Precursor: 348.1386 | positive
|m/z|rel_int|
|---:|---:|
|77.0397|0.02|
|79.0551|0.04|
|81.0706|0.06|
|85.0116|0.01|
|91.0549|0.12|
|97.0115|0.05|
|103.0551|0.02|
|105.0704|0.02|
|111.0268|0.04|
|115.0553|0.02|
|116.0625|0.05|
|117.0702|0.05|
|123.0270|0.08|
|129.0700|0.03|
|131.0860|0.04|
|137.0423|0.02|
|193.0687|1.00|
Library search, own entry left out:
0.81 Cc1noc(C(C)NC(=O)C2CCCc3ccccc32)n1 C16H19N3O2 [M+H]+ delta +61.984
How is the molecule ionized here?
[M+H]+
What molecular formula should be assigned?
C17H21N3O3S
Write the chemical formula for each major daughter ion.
193.0687 C11H13OS+, 123.0270 C7H7S+, 111.0268 C6H7S+, 97.0115 C5H5S+, 81.0706 C6H9+
Proposed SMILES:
O=C(c1csc(C2CCCCC2)c1)N1CCOCC1c1ncon1
Instrument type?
Bruker timsTOF Pro 2
Energy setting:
60 eV
Collision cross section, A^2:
249.3
